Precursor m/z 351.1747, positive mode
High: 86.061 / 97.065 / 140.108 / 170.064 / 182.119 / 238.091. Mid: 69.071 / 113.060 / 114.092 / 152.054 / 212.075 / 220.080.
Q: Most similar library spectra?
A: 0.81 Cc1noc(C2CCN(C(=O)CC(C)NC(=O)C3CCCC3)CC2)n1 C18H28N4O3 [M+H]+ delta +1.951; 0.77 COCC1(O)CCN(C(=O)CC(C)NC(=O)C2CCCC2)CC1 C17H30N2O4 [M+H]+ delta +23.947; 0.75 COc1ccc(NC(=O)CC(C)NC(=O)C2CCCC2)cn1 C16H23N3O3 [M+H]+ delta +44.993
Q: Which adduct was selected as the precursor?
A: [M+H]+
Q: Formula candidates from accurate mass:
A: C16H31O4PS (-1.8 ppm), C23H23FO2 (-2.2 ppm), C18H26N2O3S (+2.9 ppm), C18H29ClF2S (+7.9 ppm), C15H27F5OS (-8.2 ppm); 52 CHNOPSFCl formulas within 10 ppm
Q: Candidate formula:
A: C18H26N2O3S
Q: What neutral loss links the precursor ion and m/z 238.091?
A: C6H11NO
Q: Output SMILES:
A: C(C(=O)N1CCOC(c2cccs2)C1)C(C)NC(=O)C1CCCC1
Q: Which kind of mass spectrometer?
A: Bruker timsTOF Pro 2
Q: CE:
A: 40 eV
Q: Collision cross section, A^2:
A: 187.7
